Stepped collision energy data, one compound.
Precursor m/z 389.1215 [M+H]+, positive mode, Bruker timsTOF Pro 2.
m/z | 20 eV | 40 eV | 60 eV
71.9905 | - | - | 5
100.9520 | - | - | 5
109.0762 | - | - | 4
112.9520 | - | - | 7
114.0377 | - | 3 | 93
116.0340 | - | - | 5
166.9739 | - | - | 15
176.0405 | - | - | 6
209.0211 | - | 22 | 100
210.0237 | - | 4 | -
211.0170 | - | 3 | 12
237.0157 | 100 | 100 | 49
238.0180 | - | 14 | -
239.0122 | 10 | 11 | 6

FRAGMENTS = 237.0157 C10H9N2OS2+; 166.9739 C6H3N2S2+
FORMULA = C17H20N6OS2
SMILES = O=C(c1cc2sc(N3CCCC3)nc2s1)N1CCC(n2cncn2)CC1
